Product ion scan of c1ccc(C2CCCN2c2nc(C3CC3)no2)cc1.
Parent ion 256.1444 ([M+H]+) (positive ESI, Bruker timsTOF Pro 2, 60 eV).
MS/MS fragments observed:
30-100%: 91.054
5-30%: 115.054; 116.062; 128.062; 129.069; 77.039
0-5%: 65.039
